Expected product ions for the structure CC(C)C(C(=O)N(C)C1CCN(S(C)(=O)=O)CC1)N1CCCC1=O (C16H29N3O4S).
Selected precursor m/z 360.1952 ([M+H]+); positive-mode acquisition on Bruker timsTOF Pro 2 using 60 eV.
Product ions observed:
      M/Z  Int. [%]       ion
=============================
   69.034         6    C4H5O+
   72.082         7   C4H10N+
   84.082         4   C5H10N+
   86.060        38   C4H8NO+
   98.061        23   C5H8NO+
  112.113         5   C7H14N+
  140.107       100  C8H14NO+
CCS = 187.1
